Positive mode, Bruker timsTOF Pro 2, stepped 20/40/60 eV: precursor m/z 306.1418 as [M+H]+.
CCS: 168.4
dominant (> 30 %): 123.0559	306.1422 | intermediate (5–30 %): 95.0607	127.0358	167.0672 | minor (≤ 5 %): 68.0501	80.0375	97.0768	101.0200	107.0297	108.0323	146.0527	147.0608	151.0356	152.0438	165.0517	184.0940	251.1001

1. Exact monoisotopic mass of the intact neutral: 305.1340
2. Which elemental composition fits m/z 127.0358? C7H5F2+
3. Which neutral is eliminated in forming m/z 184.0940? C6H6N2O
4. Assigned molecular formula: C16H17F2N3O
5. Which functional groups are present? amide, benzene ring, pyrazole, aryl fluoride
6. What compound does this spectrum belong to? 4-{3-[(3,4-difluorophenyl)methyl]azetidine-1-carbonyl}-5-ethyl-1H-pyrazole
7. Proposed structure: CCc1[nH]ncc1C(=O)N1CC(Cc2ccc(F)c(F)c2)C1
